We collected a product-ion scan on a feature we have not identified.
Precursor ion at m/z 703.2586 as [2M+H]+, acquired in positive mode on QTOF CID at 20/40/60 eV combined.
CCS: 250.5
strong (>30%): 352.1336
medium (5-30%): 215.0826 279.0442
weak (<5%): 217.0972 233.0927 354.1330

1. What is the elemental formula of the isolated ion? C32H43N6O8S2+
2. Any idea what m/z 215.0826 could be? C12H11N2O2+
3. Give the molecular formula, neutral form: C16H21N3O4S
4. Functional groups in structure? amide, sulfonamide, benzene ring, pyridine
5. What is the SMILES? CCNC(=O)c1cc(O)nc2ccc(S(=O)(=O)N(CC)CC)cc12
